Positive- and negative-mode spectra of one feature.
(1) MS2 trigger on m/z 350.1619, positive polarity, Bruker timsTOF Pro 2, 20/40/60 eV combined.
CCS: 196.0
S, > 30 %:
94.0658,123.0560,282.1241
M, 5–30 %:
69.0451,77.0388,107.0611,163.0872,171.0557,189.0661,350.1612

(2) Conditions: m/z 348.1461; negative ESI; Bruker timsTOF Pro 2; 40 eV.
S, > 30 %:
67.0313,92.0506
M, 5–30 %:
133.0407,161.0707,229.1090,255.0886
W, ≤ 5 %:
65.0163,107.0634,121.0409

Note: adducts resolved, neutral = 349.1546 from 350.1619 as [M+H]+; 349.1534 from 348.1461 as [M-H]-.
- Based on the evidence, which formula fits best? C19H19N5O2
- For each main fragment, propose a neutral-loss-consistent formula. from the [M+H]+ precursor, 282.1241 C16H16N3O2+; 163.0872 C9H11N2O+; 123.0560 C6H7N2O+; 94.0658 C6H8N+; 77.0388 C6H5+
- What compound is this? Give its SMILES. O=C(CCn1cccn1)Nc1ccc(NC(=O)Nc2ccccc2)cc1
- Putative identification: N-{4-[(phenylcarbamoyl)amino]phenyl}-3-(1H-pyrazol-1-yl)propanamide
